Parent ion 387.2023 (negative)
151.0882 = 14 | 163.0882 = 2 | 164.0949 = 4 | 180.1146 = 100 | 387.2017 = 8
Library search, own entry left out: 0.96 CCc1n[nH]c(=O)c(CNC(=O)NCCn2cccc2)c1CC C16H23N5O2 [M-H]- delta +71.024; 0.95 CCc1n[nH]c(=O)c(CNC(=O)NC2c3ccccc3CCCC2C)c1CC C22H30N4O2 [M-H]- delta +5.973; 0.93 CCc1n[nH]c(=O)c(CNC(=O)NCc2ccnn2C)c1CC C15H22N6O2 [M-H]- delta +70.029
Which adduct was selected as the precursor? [M-H]-
Formulas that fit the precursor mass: C15H29ClN8O2 (-1.6 ppm), C18H27F3N4O2 (+2.5 ppm), C14H34FN4O3PS (+5.8 ppm); 71 CHNOPSFCl formulas within 10 ppm
Provide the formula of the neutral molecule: C18H27F3N4O2
SMILES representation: C(NC(=O)NCc1c(CC)c(CC)n[nH]c1=O)(C1CCCCC1)C(F)(F)F
Identity: 1-(1-cyclohexyl-2,2,2-trifluoroethyl)-3-[(5,6-diethyl-3-oxo-2,3-dihydropyridazin-4-yl)methyl]urea
MS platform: Bruker timsTOF Pro 2
Collision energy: 20/40/60 eV combined
CCS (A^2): 186.2
